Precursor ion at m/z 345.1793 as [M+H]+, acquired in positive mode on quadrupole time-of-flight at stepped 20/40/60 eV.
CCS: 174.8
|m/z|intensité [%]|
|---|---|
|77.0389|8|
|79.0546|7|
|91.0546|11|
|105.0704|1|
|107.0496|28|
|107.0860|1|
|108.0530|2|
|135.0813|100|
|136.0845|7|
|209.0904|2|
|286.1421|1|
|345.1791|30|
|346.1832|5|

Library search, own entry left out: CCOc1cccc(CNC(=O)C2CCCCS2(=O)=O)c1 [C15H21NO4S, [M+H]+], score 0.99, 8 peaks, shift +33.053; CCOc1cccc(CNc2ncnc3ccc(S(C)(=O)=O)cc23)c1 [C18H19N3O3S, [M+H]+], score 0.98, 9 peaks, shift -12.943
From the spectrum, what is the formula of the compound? C17H23F3N2O2
Neutral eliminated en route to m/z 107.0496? C10H17F3N2O
Peaks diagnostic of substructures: 91.0546 = benzyl/tropylium; 77.0389 = phenyl
Annotation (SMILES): CCOc1cccc(CN2CC(NC(C)=O)CCC2C(F)(F)F)c1
